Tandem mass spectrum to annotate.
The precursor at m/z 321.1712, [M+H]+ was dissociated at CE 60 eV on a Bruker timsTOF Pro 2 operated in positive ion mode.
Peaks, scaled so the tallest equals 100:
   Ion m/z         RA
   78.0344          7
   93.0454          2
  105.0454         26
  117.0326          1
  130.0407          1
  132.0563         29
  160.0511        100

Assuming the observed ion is [M+H]+, M is 321.1712 - 1.0073 = 320.1639 Da.
Within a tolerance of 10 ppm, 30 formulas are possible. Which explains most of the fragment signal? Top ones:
C19H20N4O +0.7 ppm, 100%
C16H21FN4O2 -2.9 ppm, 100%
C17H25N2O2P -4.5 ppm, 100%
C12H17FN10 +5.5 ppm, 100%
Tie-break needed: C19H20N4O = C12H17FN10 on fragment coverage. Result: C19H20N4O (+0.7 ppm, RDBE 12).
Main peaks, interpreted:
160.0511 C8H6N3O+, loss of C11H15N
132.0563 C7H6N3+, loss of C12H15NO
78.0344 C5H4N+, loss of C14H17N3O
Fragment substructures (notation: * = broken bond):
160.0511 *C(=O)c1cnn2ccc(C)nc12
132.0563 *c1cnn2ccc(C)nc12
Pretty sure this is Cc1ccn2ncc(C(=O)N3CCC(c4ccccc4C)C3)c2n1 - formula checks out as C19H20N4O.
